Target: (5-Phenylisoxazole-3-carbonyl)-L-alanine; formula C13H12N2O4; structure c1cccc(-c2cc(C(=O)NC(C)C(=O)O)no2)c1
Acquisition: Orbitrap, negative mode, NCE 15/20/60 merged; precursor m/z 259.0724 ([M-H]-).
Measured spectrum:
**+++ [30-100%]** 144.045
**++ [5-30%]** 65.998, 102.034
**+ [0-5%]** 41.003, 114.019
